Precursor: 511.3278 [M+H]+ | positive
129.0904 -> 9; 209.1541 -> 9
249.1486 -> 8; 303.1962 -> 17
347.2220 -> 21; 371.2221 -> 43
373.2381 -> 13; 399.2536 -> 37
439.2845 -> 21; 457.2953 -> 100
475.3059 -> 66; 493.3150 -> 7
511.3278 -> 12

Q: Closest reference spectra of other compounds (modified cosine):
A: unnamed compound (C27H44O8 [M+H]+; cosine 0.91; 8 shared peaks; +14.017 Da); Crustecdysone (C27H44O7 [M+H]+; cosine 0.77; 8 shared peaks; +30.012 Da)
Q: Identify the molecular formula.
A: C28H46O8
Q: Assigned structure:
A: CC(CC(O)C(C)(O)C1CCC2(O)C3=CC(=O)C4CC(O)C(O)CC4(C)C3CCC12C)C(C)(O)CO
Q: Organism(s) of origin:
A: Chenopodium quinoa
Q: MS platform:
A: Orbitrap ID-X
Q: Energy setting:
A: 15% (normalized)
